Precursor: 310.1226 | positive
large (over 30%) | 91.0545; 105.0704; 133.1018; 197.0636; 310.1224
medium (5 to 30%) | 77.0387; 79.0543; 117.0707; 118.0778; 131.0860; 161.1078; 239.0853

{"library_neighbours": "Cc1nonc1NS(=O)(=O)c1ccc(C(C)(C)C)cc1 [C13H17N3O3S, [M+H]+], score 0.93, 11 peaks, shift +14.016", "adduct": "[M+H]+", "formula": "C14H19N3O3S", "smiles": "CCc1nonc1NS(=O)(=O)c1ccc(C(C)(C)C)cc1", "instrument": "Bruker timsTOF Pro 2", "collision_energy": "20/40/60 eV combined", "ccs": "175.3"}
